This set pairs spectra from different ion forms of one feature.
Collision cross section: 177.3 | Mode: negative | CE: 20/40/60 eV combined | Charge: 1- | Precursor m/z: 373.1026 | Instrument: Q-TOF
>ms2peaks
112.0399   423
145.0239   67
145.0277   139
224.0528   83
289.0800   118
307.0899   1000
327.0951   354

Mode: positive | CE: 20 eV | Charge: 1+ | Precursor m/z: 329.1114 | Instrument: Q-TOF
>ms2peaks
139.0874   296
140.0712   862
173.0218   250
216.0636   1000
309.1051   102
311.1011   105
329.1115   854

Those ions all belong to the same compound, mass 328.1044 from 373.1026 as [M+HCOO]-; 328.1041 from 329.1114 as [M+H]+.
Predicted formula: C15H15F3N2O3
Assigned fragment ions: from the [M+HCOO]- precursor, 327.0951 C15H14F3N2O3-, 307.0899 C15H13F2N2O3-, 289.0800 C12H12F3N2O3-, 145.0277 C7H4F3-, 112.0399 C5H6NO2-
Annotated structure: O=C(NCCN1C(=O)CCCC1=O)c1cccc(C(F)F)c1F
